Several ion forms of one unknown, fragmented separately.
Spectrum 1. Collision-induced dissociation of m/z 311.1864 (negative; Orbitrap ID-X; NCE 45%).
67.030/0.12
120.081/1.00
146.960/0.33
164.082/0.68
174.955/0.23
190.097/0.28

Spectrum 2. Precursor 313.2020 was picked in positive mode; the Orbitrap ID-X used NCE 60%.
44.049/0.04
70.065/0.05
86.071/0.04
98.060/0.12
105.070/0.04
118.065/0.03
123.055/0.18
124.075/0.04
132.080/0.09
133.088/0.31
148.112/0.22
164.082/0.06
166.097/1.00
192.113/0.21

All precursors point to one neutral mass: 312.1937 from 311.1864 as [M-H]-, 312.1947 from 313.2020 as [M+H]+.
Which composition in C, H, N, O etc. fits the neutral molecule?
C18H24N4O
Which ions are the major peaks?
from the [M+H]+ precursor, 192.113 C10H14N3O+, 166.097 C8H12N3O+, 148.112 C10H14N+, 133.088 C9H11N+, 123.055 C6H7N2O+
Top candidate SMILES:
Cc1ccc(C)c(N2CCN(c3nc(=O)c(C)c(C)[nH]3)CC2)c1
